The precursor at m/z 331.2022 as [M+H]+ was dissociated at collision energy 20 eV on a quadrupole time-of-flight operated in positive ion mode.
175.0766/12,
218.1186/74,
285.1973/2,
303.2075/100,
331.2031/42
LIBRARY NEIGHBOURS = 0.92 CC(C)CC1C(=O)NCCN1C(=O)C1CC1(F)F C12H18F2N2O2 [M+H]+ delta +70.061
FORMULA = C19H26N2O3
GROUPS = amide; lactam; benzene ring; piperazine
SMILES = CC(C)CC1C(=O)NCCN1C(=O)c1cccc(C2CCOC2)c1
